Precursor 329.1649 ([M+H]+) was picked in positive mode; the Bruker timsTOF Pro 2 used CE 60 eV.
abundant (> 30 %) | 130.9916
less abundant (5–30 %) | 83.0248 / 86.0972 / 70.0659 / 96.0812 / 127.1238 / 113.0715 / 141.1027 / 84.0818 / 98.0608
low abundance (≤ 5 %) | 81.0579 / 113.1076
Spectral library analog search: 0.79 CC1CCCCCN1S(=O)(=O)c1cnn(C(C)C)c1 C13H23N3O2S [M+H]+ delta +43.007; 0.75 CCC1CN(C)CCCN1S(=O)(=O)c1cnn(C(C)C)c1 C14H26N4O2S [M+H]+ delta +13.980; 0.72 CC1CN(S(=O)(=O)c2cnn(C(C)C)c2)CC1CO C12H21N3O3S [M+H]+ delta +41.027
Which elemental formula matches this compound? C14H24N4O3S
Note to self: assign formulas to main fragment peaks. 130.9916 C3H3N2O2S+; 127.1238 C7H15N2+; 96.0812 C6H10N+; 86.0972 C5H12N+; 70.0659 C4H8N+
What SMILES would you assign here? CC1C(C)N(S(=O)(=O)c2cnn(C(C)C)c2)C(C)C(=O)N1C
Any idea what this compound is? 1,3,5,6-tetramethyl-4-{[1-(propan-2-yl)-1H-pyrazol-4-yl]sulfonyl}piperazin-2-one
